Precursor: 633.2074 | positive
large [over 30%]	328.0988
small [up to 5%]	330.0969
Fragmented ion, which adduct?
[2M+Na]+
What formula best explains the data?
C16H19NO3S
Which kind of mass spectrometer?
Bruker timsTOF Pro 2
Energy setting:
stepped 20/40/60 eV
CCS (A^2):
246.3
